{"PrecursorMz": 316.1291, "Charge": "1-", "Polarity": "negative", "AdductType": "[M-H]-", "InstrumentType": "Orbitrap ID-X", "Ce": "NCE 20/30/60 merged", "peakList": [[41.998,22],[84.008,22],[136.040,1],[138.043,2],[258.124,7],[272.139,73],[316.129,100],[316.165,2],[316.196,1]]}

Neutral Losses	CO2 (carbon dioxide) to 272.139
Formula	C16H19N3O4
Smiles	O=C(O)CN1C(=O)NC2(CCN(Cc3ccccc3)CC2)C1=O
Name	(8-Benzyl-2,4-dioxo-1,3,8-triaza-spiro[4.5]dec-3-yl)-acetic acid
